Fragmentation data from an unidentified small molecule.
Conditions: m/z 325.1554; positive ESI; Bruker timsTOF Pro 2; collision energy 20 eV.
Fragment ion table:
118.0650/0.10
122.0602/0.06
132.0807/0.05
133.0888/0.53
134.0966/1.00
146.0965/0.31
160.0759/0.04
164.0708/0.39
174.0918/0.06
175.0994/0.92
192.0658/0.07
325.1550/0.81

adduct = [M+H]+
formula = C19H20N2O3
smiles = c1cc(NC(C)=O)ccc1OCC(=O)N1c2ccccc2CC1C
